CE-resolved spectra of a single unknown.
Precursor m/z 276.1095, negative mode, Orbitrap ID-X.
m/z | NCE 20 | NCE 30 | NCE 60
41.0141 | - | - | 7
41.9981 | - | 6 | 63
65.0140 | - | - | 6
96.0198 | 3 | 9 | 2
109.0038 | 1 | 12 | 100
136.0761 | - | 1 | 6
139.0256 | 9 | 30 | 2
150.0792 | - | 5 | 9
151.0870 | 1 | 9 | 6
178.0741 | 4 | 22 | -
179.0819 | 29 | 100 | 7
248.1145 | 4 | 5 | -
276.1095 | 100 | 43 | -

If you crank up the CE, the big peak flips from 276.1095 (C12H14N5O3-) to 109.0038 (C4HN2O2-).
{"adduct": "[M-H]-", "formula": "C12H15N5O3", "smiles": "[nH]1[nH]c(CNC(=O)c2coc(C3CCCC3)n2)nc1=O", "name": "2-cyclopentyl-N-[(5-oxo-4,5-dihydro-1H-1,2,4-triazol-3-yl)methyl]-1,3-oxazole-4-carboxamide"}
